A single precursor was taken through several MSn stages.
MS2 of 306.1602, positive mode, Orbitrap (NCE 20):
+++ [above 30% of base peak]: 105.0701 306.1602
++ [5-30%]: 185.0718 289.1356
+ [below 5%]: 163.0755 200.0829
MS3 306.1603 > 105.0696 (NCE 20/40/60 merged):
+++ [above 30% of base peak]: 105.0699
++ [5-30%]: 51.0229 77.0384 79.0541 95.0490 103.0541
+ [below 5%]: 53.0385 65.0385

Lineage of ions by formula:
C19H20N3O+ -(C11H11N3O)-> C8H9+
By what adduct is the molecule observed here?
[M+H]+
Write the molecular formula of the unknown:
C19H19N3O
What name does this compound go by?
N-{[4-(1H-IMIDAZOL-1-YL)PHENYL]METHYL}-2,5-DIMETHYLBENZAMIDE
Enter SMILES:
Cc1ccc(C)c(C(=O)NCc2ccc(-n3ccnc3)cc2)c1
